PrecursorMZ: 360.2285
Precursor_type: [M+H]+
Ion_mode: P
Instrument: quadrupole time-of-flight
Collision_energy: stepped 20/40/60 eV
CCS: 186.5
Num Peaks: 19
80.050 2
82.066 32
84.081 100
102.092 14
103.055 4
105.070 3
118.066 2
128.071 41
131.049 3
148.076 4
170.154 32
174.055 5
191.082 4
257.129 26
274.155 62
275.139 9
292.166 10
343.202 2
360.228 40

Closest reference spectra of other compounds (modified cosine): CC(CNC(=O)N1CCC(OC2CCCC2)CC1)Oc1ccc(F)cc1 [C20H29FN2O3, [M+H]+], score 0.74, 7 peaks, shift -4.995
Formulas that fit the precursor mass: C20H29N3O3 (+0.9 ppm), C15H32F3N3OS (-1.7 ppm), C15H29F4N3O2 (+4.5 ppm); 28 CHNOPSFCl formulas within 10 ppm
Deduce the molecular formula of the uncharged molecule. C20H29N3O3
Structure, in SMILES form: NC(=O)c1cccc(CCNC(=O)N2CCC(OC3CCCC3)CC2)c1
